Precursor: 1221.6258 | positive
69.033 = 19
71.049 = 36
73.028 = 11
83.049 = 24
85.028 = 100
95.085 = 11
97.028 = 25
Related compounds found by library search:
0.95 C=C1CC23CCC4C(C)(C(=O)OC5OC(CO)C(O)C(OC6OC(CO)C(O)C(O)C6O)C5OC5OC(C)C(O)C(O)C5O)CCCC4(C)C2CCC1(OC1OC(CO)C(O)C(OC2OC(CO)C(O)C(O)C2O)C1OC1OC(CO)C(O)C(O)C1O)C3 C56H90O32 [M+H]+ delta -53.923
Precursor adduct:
[M+H]+
What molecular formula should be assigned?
C59H96O26
Precursor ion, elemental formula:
C59H97O26+
What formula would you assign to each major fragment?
97.028 C5H5O2+; 85.028 C4H5O2+; 71.049 C4H7O+
Canonical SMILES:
CC1OC(OC2C(CO)OC(OCC3OC(OC(=O)C45CCC(C)(C)CC4C4=CCC6C7(C)CCC(OC8OCC(O)C(O)C8OC8OC(CO)C(O)C(O)C8O)C(C)(C)C7CCC6(C)C4(C)CC5)C(O)C(O)C3O)C(O)C2O)C(O)C(O)C1O
Which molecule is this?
Ciwujianoside A1
Reported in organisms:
Eleutherococcus senticosus, Anemone flaccida, Caulophyllum thalictroides
Instrument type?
Orbitrap ID-X
Which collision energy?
NCE 60%
